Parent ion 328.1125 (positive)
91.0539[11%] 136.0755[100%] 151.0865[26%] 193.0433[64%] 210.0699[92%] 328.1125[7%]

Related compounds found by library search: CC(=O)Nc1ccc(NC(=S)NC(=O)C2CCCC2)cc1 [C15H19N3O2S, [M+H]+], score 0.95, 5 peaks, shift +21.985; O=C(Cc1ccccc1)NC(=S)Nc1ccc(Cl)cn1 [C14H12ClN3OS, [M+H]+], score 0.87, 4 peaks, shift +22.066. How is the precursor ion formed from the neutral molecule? [M+H]+. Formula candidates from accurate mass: C11H23Cl2N5S (+0.3 ppm), C9H19ClFN7OS (+2.4 ppm), C8H19FN7O2PS (+2.9 ppm), C17H17N3O2S (+3.3 ppm), C11H19F2N3O4S (-3.7 ppm); 26 CHNOPSFCl formulas within 5 ppm. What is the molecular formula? C17H17N3O2S. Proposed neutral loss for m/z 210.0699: C8H6O. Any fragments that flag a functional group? 91.0539 = benzyl/tropylium. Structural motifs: amide; aniline nitrogen; benzene ring. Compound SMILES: CC(=O)Nc1cccc(NC(=S)NC(=O)Cc2ccccc2)c1. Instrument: Orbitrap ID-X. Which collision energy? 20% (normalized).
